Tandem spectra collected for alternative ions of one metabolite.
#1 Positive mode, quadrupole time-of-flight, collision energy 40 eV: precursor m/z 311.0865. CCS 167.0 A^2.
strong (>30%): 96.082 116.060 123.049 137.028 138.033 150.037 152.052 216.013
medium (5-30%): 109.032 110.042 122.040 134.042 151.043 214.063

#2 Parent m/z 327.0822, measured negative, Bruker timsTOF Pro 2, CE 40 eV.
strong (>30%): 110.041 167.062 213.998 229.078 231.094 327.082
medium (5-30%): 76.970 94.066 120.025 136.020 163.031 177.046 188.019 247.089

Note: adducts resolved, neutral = 328.0898 from 311.0865 as [M+H-H2O]+, 328.0895 from 327.0822 as [M-H]-.
- Elemental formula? C14H17FN2O4S
- Assigned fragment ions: from the [M+H-H2O]+ precursor, 216.013 C8H7FNO3S+; 134.042 C8H5FN+; 122.040 C7H5FN+; 96.082 C6H10N+
- Proposed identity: N-(4-fluoro-2-{7-hydroxy-5-azaspiro[2.4]heptane-5-carbonyl}phenyl)methanesulfonamide
- Tentative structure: CS(=O)(=O)Nc1ccc(F)cc1C(=O)N1CC(O)C2(CC2)C1
